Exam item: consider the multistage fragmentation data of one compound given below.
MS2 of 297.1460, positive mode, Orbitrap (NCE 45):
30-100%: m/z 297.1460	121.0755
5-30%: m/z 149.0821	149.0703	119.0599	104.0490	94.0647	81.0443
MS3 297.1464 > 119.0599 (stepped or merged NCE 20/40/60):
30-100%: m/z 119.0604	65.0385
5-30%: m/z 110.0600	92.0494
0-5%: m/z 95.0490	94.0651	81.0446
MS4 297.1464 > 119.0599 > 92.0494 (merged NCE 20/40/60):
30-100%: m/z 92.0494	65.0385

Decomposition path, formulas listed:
C15H17N6O+ -(C8H10N4O)-> C7H7N2+ -(CHN)-> C6H6N+
Which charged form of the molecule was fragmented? [M+H]+. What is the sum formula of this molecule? C15H16N6O. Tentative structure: Cc1[nH]nc2ncc(NC(=O)C3CCn4cncc4C3)cc12.
